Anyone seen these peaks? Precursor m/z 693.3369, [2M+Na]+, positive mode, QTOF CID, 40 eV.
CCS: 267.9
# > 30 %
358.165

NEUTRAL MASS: 335.1746
FORMULA: C19H21N5O
FRAGMENTS: 358.165 C19H21N5NaO+
